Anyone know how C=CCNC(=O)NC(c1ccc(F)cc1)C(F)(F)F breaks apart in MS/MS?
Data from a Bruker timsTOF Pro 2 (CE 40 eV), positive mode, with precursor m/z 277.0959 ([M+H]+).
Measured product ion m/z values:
Short (0-5%):
124.056
Medium (5-30%):
98.022 [C2H3F3N+] 174.054
Tall (30-100%):
127.036 177.033 [C8H5F4+]
